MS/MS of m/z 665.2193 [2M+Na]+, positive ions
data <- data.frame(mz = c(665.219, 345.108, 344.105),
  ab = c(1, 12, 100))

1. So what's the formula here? C15H19N3O3S
2. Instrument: Bruker timsTOF Pro 2
3. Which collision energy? 20 eV
4. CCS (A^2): 259.0
